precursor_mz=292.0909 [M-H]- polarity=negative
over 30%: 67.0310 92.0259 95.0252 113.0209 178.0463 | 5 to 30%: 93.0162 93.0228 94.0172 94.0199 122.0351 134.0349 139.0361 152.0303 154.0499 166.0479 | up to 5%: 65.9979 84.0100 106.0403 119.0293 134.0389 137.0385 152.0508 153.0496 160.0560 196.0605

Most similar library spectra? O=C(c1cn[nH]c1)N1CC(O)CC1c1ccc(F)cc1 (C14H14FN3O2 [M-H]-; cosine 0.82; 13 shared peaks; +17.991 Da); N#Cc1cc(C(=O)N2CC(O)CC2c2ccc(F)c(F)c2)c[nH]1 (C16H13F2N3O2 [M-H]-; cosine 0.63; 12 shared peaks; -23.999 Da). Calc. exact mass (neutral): 293.0976. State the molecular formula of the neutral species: C14H13F2N3O2. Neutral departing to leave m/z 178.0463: C4H6N2O2. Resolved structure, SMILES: O=C(c1cn[nH]c1)N1CC(O)CC1c1ccc(F)c(F)c1. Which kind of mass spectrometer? Bruker timsTOF Pro 2. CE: 60 eV. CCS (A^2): 169.0.
